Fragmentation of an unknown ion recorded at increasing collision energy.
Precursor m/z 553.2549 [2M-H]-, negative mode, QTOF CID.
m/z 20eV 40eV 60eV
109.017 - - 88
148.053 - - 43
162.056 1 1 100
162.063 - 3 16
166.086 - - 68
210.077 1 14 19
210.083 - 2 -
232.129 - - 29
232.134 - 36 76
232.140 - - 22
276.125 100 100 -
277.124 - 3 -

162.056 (C9H8NO2-) becomes the base peak at high energy, while 276.125 (C15H18NO4-) holds that role at low energy.
fragments	276.125 C15H18NO4-; 232.134 C14H18NO2-; 210.077 C10H12NO4-; 162.056 C9H8NO2-; 148.053 C9H8O2-; 109.017 C5H3NO2-
formula	C15H19NO4
smiles	C1(=O)C2C3C=CC(C3)C2C(=O)N1C(CC(C)C)C(=O)O
name	2-{3,5-dioxo-4-azatricyclo[5.2.1.0,2,6]dec-8-en-4-yl}-4-methylpentanoic acid
